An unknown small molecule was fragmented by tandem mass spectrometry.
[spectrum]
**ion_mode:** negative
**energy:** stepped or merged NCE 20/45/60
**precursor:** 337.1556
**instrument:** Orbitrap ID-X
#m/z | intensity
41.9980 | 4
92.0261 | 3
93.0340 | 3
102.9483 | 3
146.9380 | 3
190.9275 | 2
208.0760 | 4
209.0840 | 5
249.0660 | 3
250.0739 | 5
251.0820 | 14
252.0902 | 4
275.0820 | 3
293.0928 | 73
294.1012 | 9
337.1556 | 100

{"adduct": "[M-H]-", "neutral_mass": "338.1630", "precursor_ion": "C20H21N2O3-", "diagnostic_ions": "41.9980 = cyanate", "formula": "C20H22N2O3", "rdbe": "11", "groups": "amide, benzene ring", "smiles": "CC(=O)N1CCc2ccc(NC(=O)c3ccc(OC(C)C)cc3)cc21"}
